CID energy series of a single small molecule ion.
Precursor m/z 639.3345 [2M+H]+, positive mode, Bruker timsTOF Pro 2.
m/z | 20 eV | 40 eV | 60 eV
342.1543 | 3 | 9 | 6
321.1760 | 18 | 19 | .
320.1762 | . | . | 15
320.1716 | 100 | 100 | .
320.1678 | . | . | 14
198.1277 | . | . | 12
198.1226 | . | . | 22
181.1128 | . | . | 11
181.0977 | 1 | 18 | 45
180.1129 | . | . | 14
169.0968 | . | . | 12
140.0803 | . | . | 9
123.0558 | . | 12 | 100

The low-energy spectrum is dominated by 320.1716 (C15H22N5O3+), the high-energy spectrum by 123.0558 (C6H7N2O+).
{"fragments": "320.1716 C15H22N5O3+; 198.1226 C9H16N3O2+; 181.0977 C9H13N2O2+; 180.1129 C9H14N3O+; 169.0968 C8H13N2O2+; 123.0558 C6H7N2O+", "formula": "C15H21N5O3", "smiles": "CCn1cc(OC2COCC2NC(=O)c2n[nH]c(C)c2C)cn1"}
